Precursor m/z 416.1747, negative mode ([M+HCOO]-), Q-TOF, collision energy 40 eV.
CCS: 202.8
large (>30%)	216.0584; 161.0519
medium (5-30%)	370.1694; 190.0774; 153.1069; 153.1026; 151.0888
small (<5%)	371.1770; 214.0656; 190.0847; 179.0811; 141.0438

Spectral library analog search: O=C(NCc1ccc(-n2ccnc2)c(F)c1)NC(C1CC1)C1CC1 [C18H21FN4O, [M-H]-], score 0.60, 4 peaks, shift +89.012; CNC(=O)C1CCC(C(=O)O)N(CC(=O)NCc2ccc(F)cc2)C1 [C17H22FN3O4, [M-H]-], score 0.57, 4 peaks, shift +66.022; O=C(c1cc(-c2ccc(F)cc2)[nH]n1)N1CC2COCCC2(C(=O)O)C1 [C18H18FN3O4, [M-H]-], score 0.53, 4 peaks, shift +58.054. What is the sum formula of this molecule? C19H22FN5O2. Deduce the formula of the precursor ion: C20H23FN5O4-. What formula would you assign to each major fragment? 370.1694 C19H21FN5O2-; 216.0584 C11H7FN3O-; 190.0774 C10H9FN3-; 179.0811 C9H11N2O2-; 161.0519 C9H6FN2-; 153.1026 C8H13N2O-. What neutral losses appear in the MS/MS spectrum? CH2O2 (formic acid from the adduct) to 370.1694. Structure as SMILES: O=C1CCC(NC(=O)NCc2ccc(-n3ccnc3)c(F)c2)C(C2CC2)N1.
